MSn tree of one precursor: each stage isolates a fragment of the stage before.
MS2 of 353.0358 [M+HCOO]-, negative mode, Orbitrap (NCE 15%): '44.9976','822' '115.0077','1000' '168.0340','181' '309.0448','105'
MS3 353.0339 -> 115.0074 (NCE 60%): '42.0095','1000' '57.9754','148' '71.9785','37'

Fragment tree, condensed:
C9H9N10O2S2- -(C7H6N6O2S)-> C2H3N4S-
{"formula": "C8H8N10S2", "smiles": "Cn1nnnc1Sc1ccc(Sc2nnnn2C)nn1"}
